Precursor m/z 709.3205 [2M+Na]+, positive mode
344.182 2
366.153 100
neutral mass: 343.1644
formula: C17H21N5O3
fragments: 366.153 C17H21N5NaO3+
instrument: Bruker timsTOF Pro 2
collision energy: 40 eV
ccs: 255.8
